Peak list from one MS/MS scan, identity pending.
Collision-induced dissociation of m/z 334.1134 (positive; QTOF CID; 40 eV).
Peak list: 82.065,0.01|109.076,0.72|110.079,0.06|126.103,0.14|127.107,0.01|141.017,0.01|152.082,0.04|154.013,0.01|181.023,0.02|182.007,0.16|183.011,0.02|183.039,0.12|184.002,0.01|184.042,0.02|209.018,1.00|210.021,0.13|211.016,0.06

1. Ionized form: [M+H]+
2. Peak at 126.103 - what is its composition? C6H12N3+
3. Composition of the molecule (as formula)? C15H16FN5OS
4. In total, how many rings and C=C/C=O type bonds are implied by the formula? 10
5. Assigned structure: Cc1cc2sc(NC(=O)NCCc3ccn(C)n3)nc2cc1F
